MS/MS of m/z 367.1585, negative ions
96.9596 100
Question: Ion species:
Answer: [M-H]-
Question: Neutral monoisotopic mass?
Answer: 368.1657
Question: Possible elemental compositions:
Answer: C19H28O5S (+0.1 ppm), C13H26F5N2O2P (+1.5 ppm), C12H22F6N4O2 (+2.9 ppm), C12H25FN6O4S (+4.3 ppm); 36 CHNOPSFCl formulas within 5 ppm
Question: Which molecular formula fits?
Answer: C19H28O5S
Question: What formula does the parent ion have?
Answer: C19H27O5S-
Question: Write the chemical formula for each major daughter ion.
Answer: 96.9596 HO4S-
Question: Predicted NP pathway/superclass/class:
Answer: Terpenoids; Steroids; Androstane steroids
Question: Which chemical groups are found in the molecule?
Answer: ketone, sulfate ester, steroid-type tetracycle
Question: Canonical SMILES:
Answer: CC12CCC3C(CC=C4CC(OS(=O)(=O)O)CCC43C)C1CCC2=O
Question: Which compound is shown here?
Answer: Prasterone sulfate
Question: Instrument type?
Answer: Orbitrap ID-X
Question: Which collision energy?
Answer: NCE 60%
